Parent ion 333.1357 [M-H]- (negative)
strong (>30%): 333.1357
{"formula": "C19H18N4O2", "rdbe": "13", "instrument": "Orbitrap ID-X", "collision_energy": "NCE 20"}
